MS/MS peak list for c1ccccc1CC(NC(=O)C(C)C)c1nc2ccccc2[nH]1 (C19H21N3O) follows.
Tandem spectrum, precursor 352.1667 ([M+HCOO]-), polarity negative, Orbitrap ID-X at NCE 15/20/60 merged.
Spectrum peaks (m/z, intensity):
strong (>30%): 219.093 306.161
medium (5-30%): 86.061 144.056
weak (<5%): 41.998 117.046
